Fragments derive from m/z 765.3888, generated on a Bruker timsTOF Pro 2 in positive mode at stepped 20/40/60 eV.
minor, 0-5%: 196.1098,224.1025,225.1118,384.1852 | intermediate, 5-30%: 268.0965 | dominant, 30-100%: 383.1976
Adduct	[2M+H]+
Formula	C22H26N2O4
Precursor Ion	C44H53N4O8+
Fragments	383.1976 C22H27N2O4+; 268.0965 C16H14NO3+
Smiles	CC1CN(Cc2ccc(C(=O)NC(C(=O)O)c3ccccc3)cc2)CC(C)O1
